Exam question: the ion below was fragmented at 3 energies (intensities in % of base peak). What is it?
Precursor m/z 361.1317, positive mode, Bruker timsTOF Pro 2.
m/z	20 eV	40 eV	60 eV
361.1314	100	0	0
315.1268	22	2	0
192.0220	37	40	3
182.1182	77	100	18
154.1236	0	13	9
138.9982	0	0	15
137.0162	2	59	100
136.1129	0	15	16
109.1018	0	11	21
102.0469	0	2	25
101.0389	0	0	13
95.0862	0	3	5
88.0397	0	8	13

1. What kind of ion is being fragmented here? [M+H]+
2. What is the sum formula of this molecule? C19H21ClN2O3
3. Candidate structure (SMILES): O=C(O)C1CC2CCCCC2N1Cc1ncc(-c2cccc(Cl)c2)o1
